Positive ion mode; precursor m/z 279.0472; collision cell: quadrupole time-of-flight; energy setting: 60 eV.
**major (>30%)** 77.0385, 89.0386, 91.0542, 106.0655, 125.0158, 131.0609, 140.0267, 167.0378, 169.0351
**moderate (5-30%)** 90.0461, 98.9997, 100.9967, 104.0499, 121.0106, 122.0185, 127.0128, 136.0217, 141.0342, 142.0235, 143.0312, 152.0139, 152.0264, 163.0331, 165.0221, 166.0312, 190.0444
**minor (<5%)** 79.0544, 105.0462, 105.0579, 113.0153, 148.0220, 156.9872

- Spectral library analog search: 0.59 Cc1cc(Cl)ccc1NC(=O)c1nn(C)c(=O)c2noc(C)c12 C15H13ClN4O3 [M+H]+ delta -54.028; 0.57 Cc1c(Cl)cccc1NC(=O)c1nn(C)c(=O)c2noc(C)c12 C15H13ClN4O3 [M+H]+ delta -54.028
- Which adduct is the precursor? [M+H]+
- Candidate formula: C12H11ClN4S
- List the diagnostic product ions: 125.0158 = chlorobenzyl, 77.0385 = phenyl
- What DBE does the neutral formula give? 9
- Propose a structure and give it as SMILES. Cc1ccc(-n2cnnc2SCCC#N)cc1Cl
